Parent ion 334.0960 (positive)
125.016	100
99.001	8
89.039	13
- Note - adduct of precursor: [M+H]+
- Predicted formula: C16H16ClN3O3
- Is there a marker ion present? 125.016 = chlorobenzyl
- Functional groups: carboxylic acid; amide; benzene ring; imidazole; aryl chloride
- Annotated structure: O=C(O)C1CCC1C(=O)Nc1nccn1Cc1ccccc1Cl
- What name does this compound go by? rac-(1R,2R)-2-({1-[(2-chlorophenyl)methyl]-1H-imidazol-2-yl}carbamoyl)cyclobutane-1-carboxylic acid
- MS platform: Bruker timsTOF Pro 2
- CE: 60 eV
- Collision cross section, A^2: 172.0
